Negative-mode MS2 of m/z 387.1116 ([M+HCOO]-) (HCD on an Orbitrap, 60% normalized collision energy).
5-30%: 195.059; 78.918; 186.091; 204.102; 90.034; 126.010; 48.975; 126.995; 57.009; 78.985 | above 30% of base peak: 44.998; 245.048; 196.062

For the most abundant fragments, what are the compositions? 245.048 C13H10ClN2O-. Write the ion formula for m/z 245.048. C13H10ClN2O-. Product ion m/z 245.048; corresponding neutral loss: C7H10O3. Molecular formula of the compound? C19H19ClN2O2. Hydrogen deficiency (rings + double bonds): 11. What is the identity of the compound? 4-chloro-3-[(cyclopentylcarbonyl)amino]-N-phenylbenzamide. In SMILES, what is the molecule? O=C(Nc1ccccc1)c1ccc(Cl)c(NC(=O)C2CCCC2)c1.
